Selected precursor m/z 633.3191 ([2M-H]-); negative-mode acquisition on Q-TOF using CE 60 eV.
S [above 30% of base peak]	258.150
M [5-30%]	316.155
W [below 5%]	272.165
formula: C18H23NO4
fragments: 316.155 C18H22NO4-, 258.150 C16H20NO2-
smiles: CC=CCC1CCCN(C(=O)c2cccc(OCC(=O)O)c2)C1
